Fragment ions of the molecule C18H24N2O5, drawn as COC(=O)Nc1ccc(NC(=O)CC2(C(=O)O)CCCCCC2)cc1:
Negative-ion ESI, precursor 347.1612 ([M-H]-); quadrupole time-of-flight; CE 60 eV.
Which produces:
INTENSE: [106.0527 / 133.0405]
MODERATE: [105.0455 / 271.1445 / 165.0669]
FAINT: [173.0361 / 243.0795]
Collision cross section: 256.2
